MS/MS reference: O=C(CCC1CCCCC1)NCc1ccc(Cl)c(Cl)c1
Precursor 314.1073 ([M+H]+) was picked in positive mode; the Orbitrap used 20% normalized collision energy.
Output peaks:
mz,intensity
314.1074,100
158.9762,31
139.1116,3
121.1011,4
